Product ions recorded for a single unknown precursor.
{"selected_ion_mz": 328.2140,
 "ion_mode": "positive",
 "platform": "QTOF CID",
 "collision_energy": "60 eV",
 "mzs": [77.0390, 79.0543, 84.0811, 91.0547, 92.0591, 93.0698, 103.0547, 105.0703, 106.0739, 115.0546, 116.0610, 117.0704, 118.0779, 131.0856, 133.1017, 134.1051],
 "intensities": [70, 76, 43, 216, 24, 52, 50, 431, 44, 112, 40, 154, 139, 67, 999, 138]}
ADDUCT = [M+H]+
FRAGMENTS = 133.1017 C10H13+, 118.0779 C9H10+, 117.0704 C9H9+, 105.0703 C8H9+, 91.0547 C7H7+
DIAGNOSTIC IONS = 91.0547 = benzyl/tropylium, 84.0811 = tetrahydropyridinium (piperidine type), 77.0390 = phenyl
FORMULA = C18H25N5O
SMILES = Cc1cc(C)c(CNC(=O)N2CCC(n3cncn3)CC2)c(C)c1
